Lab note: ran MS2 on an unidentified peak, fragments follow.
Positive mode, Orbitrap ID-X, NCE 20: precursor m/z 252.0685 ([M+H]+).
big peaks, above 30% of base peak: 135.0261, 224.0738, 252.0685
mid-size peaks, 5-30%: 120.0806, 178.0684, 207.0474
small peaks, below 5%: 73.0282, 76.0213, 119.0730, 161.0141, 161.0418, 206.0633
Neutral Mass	251.0616
Precursor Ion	C12H14NO3S+
Formula	C12H13NO3S
Rdbe	7
Smiles	O=C(O)C1CSC(Cc2ccccc2)C(=O)N1
Name	6-benzyl-5-oxothiomorpholine-3-carboxylic acid
